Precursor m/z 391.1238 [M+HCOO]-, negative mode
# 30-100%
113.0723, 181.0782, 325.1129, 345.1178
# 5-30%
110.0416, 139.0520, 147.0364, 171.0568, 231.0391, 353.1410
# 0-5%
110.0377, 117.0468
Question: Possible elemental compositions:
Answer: C14H17F3N4O3 (+0.9 ppm), C13H28Cl2N2O2S (+2.1 ppm), C12H28ClN2O3PS (+2.7 ppm), C18H25Cl2FO (-3.0 ppm); 79 CHNOPSFCl formulas within 10 ppm
Question: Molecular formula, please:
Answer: C14H17F3N4O3
Question: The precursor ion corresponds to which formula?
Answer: C15H18F3N4O5-
Question: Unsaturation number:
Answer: 7
Question: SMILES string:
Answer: C1CC(C(N)=O)CN1C(=O)NCc1cccnc1OCC(F)(F)F
Question: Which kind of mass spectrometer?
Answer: Bruker timsTOF Pro 2
Question: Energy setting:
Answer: stepped 20/40/60 eV
Question: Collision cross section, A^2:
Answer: 187.7
